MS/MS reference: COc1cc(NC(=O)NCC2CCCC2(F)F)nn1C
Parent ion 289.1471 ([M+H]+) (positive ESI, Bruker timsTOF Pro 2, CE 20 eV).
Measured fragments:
Big peaks [above 30% of base peak]: m/z 154.062 [C6H8N3O2+] 289.148 [C12H19F2N4O2+]
Mid-size peaks [5-30%]: m/z 128.082 [C5H10N3O+] 136.094 [C6H12F2N+] 183.089 [C7H11N4O2+] 249.136 [C12H17N4O2+] 269.142 [C12H18FN4O2+]
Small peaks [below 5%]: m/z 171.089 [C6H11N4O2+]
